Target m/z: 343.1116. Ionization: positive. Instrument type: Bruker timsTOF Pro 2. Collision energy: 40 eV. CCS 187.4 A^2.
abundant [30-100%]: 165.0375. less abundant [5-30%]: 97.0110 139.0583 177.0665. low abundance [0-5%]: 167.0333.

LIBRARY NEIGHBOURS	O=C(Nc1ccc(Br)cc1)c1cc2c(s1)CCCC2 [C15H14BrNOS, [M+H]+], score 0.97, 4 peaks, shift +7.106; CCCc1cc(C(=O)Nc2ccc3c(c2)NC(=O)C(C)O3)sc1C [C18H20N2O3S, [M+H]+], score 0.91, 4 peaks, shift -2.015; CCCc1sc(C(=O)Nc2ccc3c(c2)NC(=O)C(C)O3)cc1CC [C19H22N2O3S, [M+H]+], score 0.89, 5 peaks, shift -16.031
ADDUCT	[M+H]+
FORMULA	C18H18N2O3S
PRECURSOR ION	C18H19N2O3S+
FRAGMENTS	177.0665 C9H9N2O2+; 165.0375 C9H9OS+; 139.0583 C8H11S+; 97.0110 C5H5S+
SMILES	CC1Oc2ccc(NC(=O)c3cc4c(s3)CCCC4)cc2NC1=O
